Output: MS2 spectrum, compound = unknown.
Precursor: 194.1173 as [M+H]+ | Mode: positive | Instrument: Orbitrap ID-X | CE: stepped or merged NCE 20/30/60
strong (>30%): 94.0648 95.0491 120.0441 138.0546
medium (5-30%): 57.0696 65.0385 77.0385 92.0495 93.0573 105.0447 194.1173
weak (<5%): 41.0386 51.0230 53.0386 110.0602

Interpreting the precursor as [M+H]+ gives M = 194.1173 - 1.0073, i.e. 193.1100 Da.
The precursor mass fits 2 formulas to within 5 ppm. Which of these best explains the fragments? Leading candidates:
C11H15NO2 -1.3 ppm, 98%
C6H16ClN5 +3.1 ppm, 40%
Only C11H15NO2 explains m/z 95.0491, assigning it to C6H7O+; C6H16ClN5 does not.
Most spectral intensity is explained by C11H15NO2; it sits at -1.3 ppm with RDBE 5.
Main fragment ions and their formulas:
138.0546 C7H8NO2+, loss of butene (C4H8)
120.0441 C7H6NO+, loss of C4H10O
110.0602 C6H8NO+, loss of C5H8O
95.0491 C6H7O+, loss of C5H9NO
94.0648 C6H8N+, loss of C5H8O2
93.0573 C6H7N+, loss of C5H9O2
92.0495 C6H6N+, loss of C5H10O2
77.0385 C6H5+, loss of C5H11NO2; phenyl
57.0696 C4H9+, loss of C7H7NO2; butyl cation
Substructure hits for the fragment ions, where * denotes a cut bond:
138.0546 *OC(=O)c1ccc(N)cc1
120.0441 *C(=O)c1ccc(N)cc1
94.0648 *c1ccc(N)cc1
93.0573 *c1ccc(N)cc1
Thus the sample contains Butyl 4-aminobenzoate (C11H15NO2), drawn as CCCCOC(=O)c1ccc(N)cc1.
Q: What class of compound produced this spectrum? Benzoic acids and derivatives
